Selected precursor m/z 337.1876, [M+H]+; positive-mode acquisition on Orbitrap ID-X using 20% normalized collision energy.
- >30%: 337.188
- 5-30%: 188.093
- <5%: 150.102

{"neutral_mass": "336.1811", "formula": "C17H20N8", "fragments": "188.093 C9H10N5+, 150.102 C8H12N3+", "smiles": "CCc1cnc(N2CCN(c3cc(-n4cccn4)ncn3)CC2)nc1"}
